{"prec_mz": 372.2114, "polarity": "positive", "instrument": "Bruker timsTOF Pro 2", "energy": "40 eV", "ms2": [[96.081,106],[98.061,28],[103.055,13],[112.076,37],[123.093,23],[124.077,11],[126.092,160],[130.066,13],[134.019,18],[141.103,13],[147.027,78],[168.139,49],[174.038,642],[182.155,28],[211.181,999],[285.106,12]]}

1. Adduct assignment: [M+H]+
2. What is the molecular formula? C21H29N3OS
3. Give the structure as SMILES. CC(C)C(C)NC(=O)C1CCN(Cc2ncc(-c3ccccc3)s2)CC1
